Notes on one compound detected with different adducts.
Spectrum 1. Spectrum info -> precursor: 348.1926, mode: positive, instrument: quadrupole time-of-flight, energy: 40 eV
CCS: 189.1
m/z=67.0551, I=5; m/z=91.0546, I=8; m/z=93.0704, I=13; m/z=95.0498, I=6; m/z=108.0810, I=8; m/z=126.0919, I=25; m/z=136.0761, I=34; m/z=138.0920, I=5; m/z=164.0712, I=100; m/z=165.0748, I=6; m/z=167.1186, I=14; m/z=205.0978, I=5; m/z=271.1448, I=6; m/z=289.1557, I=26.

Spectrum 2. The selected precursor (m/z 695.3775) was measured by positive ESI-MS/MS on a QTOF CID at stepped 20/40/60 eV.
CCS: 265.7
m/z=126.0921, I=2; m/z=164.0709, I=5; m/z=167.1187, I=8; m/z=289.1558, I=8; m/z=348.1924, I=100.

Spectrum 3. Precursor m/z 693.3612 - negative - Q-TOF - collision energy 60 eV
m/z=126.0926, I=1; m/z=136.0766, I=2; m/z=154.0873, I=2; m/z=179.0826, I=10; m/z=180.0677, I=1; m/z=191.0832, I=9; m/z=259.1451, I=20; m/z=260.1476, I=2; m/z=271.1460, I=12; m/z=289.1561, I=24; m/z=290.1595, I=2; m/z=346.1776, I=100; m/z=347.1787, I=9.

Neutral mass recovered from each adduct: 347.1853 from 348.1926 as [M+H]+; 347.1851 from 695.3775 as [2M+H]+; 347.1842 from 693.3612 as [2M-H]-.
formula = C18H25N3O4
fragments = from the [2M-H]- precursor, 346.1776 C18H24N3O4-, 289.1561 C16H21N2O3-, 271.1460 C16H19N2O2-, 259.1451 C15H19N2O2-, 179.0826 C9H11N2O2-
smiles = CNC(=O)C12CCOCC1CN(C(=O)c1cc(O)nc(C(C)C)c1)C2
